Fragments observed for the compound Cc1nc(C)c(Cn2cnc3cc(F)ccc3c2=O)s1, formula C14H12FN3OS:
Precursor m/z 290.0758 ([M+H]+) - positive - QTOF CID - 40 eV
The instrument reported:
68.049/11
85.010/26
126.038/100 <C6H8NS+>
147.036/8 <C8H4FN2+>
148.020/2 <C8H3FNO+>
163.066/2
165.046/10 <C8H6FN2O+>
181.023/3
204.093/5
215.062/10
290.076/6 <C14H13FN3OS+>
